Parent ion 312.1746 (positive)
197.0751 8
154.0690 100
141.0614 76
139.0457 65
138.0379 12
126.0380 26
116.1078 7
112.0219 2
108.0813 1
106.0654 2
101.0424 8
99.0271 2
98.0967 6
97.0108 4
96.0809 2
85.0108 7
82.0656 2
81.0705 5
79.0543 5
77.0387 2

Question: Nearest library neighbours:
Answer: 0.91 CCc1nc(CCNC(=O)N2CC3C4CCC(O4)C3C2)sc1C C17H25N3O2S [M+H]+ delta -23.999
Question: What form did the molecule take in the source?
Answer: [M+H]+
Question: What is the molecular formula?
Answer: C15H25N3O2S
Question: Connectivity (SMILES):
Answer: CCc1nc(CCNC(=O)N2CCC(C)C2CO)sc1C
Question: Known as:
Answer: N-[2-(4-ethyl-5-methyl-1,3-thiazol-2-yl)ethyl]-2-(hydroxymethyl)-3-methylpyrrolidine-1-carboxamide
Question: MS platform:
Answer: Bruker timsTOF Pro 2
Question: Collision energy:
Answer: 60 eV
Question: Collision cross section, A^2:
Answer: 175.1
